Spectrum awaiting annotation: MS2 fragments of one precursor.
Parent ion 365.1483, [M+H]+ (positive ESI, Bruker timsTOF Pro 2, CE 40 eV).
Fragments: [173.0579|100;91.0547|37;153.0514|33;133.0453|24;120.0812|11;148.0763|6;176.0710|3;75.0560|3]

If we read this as [M+H]+, the neutral should be 365.1483 - 1.0073 = 364.1410 Da.
Mass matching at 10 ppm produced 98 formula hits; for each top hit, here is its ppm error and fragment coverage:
C16H20F4N2O3 0.0 ppm, 100%
C19H19F3N2O2 +3.2 ppm, 100%
C17H16N8O2 +3.8 ppm, 100%
Fragment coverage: C19H19F3N2O2 equals C17H16N8O2. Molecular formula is C19H19F3N2O2 (+3.2 ppm, RDBE 10).
Fragment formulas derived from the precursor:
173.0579 C9H8F3+, loss of C10H12N2O2
153.0514 C9H7F2+, loss of C10H13FN2O2
133.0453 C9H6F+, loss of C10H14F2N2O2
120.0812 C8H10N+, loss of C11H10F3NO2
91.0547 C7H7+, loss of C12H13F3N2O2; benzyl/tropylium
Compound: CC(NC(=O)CNC(=O)Cc1ccccc1)c1cccc(C(F)(F)F)c1; Formula: C19H19F3N2O2
